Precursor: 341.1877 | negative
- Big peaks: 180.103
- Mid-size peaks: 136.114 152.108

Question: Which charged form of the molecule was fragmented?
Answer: [M-H]-
Question: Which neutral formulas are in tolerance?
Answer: C12H28ClFN6O2 (+1.0 ppm), C20H26N2O3 (+1.9 ppm), C18H31O4P (-3.0 ppm), C15H26F4N2O2 (+5.7 ppm), C15H24F2N6O (-8.7 ppm); 39 CHNOPSFCl formulas within 10 ppm
Question: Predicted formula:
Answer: C20H26N2O3
Question: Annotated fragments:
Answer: 180.103 C10H14NO2-; 152.108 C9H14NO-; 136.114 C9H14N-
Question: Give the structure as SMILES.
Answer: COC(=O)C(Cc1c[nH]c2ccccc12)NC(=O)CCC1CCCC1
Question: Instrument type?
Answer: Bruker timsTOF Pro 2
Question: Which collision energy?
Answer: 40 eV
Question: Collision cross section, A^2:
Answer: 181.3
